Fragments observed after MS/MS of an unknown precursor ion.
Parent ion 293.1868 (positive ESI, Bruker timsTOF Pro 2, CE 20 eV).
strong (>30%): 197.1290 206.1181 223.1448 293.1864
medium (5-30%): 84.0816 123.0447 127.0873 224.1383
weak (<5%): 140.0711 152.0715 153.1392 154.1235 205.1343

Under [M+H]+, neutral M equals 293.1868 - 1.0073 = 292.1795 Da.
Against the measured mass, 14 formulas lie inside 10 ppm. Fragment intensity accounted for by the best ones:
C9H24N8OS +0.5 ppm, 94%
C16H24N2O3 +2.8 ppm, 95%
C11H25ClN6O +5.8 ppm, 95%
C10H25N6O2P +6.4 ppm, 84%
C9H21FN8O2 +8.1 ppm, 84%
Parsimony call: C16H24N2O3 (+2.8 ppm, RDBE 6) beats C11H25ClN6O, which covers the fragments equally but needs more heteroatom kinds.
Top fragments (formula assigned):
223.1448 C12H19N2O2+, loss of C4H6O
206.1181 C12H16NO2+, loss of C4H9NO
197.1290 C10H17N2O2+, loss of C6H8O
154.1235 C9H16NO+, loss of C7H9NO2
127.0873 C6H11N2O+, loss of C10H14O2
123.0447 C7H7O2+, loss of C9H18N2O
84.0816 C5H10N+, loss of C11H15NO3; tetrahydropyridinium (piperidine type)
These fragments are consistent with N-[1-(3,4-dimethylfuran-2-carbonyl)piperidin-3-yl]-2-methylpropanamide, C16H24N2O3 (C1CC(NC(=O)C(C)C)CN(C(=O)c2occ(C)c2C)C1).
